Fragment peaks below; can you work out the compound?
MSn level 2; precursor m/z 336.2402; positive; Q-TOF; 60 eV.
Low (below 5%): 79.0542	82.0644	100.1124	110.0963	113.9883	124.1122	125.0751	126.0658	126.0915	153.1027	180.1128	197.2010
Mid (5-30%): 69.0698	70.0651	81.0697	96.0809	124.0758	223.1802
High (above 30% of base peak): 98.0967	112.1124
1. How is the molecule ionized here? [M+H]+
2. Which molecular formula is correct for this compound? C17H29N5O2
3. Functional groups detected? tertiary amine; urea; piperidine
4. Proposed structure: Cc1nonc1CNC(=O)N1CCCC(CN2CCC(C)CC2)C1
